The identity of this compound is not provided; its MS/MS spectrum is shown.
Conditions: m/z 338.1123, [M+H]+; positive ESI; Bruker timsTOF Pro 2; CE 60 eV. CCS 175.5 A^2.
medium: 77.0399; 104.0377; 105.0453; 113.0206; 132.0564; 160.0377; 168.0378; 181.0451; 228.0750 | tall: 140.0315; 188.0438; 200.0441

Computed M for [M+H]+: 338.1123 - 1.0073 = 337.1050
Accurate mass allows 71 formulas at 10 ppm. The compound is C16H14F3N3O2 (+3.6 ppm, 10 rings plus double bonds).
The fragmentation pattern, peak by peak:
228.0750 C10H9F3N3+, loss of C6H6O2
200.0441 C8H5F3N3+, loss of C8H10O2
188.0438 C7H5F3N3+, loss of C9H10O2
Here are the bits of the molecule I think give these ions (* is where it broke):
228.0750 *CC(*)Cn1nc(C(F)(F)F)c2cnccc21
200.0441 *Cn1nc(C(F)(F)F)c2cnccc21
188.0438 *n1nc(C(F)(F)F)c2cnccc21
The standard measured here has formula C16H14F3N3O2 and structure OC(COc1ccccc1)Cn1nc(C(F)(F)F)c2cnccc21.
